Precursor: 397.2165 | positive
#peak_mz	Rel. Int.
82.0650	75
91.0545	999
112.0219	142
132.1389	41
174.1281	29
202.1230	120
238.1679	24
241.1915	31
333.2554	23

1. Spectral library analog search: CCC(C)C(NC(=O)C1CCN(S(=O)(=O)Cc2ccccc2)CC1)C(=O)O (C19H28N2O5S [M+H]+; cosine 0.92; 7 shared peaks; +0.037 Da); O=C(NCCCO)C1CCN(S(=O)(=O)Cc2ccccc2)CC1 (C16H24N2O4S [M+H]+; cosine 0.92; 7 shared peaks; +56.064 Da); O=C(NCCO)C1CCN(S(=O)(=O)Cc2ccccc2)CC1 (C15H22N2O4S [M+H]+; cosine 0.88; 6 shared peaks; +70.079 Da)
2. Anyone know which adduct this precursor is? [M+H]+
3. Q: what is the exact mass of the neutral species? 396.2083
4. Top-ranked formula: C20H32N2O4S
5. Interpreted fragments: 112.0219 C5H6NS+; 91.0545 C7H7+; 82.0650 C5H8N+
6. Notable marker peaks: 91.0545 = benzyl/tropylium
7. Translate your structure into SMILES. CCOCC(NC(=O)C1CCN(S(=O)(=O)Cc2ccccc2)CC1)C(C)C
8. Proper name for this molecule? N-(1-ethoxy-3-methylbutan-2-yl)-1-phenylmethanesulfonylpiperidine-4-carboxamide
9. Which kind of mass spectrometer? Bruker timsTOF Pro 2
10. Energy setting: 40 eV
11. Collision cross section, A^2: 189.1
